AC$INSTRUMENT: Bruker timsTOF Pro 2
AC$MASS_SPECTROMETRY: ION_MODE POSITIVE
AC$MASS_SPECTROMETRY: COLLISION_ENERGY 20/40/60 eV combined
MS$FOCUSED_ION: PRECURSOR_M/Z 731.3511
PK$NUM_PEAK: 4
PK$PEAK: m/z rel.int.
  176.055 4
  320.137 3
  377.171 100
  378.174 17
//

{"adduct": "[2M+Na]+", "formula": "C18H22N6O2", "fragments": "176.055 C5H7N5NaO+", "smiles": "Cn1nnnc1CCNC(=O)N1CCC2(C=Cc3ccccc3O2)CC1"}
